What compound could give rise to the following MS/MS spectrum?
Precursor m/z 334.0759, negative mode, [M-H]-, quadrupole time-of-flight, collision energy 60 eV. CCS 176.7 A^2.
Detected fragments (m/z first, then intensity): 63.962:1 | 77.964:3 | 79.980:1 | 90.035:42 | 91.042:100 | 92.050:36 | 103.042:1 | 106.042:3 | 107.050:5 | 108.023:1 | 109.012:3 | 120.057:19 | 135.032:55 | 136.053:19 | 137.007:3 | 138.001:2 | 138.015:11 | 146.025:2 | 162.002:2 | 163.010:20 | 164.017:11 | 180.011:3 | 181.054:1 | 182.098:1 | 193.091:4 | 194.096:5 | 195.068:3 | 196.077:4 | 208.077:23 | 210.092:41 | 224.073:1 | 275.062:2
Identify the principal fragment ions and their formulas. 163.010 C8H5NOS-, 120.057 C8H8O-, 92.050 C6H6N-, 91.042 C6H5N-, 90.035 C6H4N-. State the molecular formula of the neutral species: C16H17NO5S. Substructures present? carboxylic acid; methoxy; aniline nitrogen; sulfonamide; benzene ring. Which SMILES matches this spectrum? COc1cc(C)cc(C)c1S(=O)(=O)Nc1ccc(C(=O)O)cc1. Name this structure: 4-(2-methoxy-4,6-dimethylbenzenesulfonamido)benzoic acid.
